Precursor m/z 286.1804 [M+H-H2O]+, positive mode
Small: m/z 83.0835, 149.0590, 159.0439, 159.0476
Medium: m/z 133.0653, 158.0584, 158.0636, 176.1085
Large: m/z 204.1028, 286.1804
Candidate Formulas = C18H25NO3 (+0.8 ppm), C16H27F2NS (+1.5 ppm), C12H26N5O2P (+4.2 ppm), C11H22FN7O2 (+5.9 ppm); 12 CHNOPSFCl formulas within 10 ppm
Formula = C18H25NO3
Fragments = 204.1028 C12H14NO2+, 176.1085 C11H14NO+, 133.0653 C9H9O+
Smiles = c1cccc(CCC(=O)N(CC)C2CCCCC2)c1C(=O)O
Instrument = Bruker timsTOF Pro 2
Collision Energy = 20 eV
Ccs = 166.5
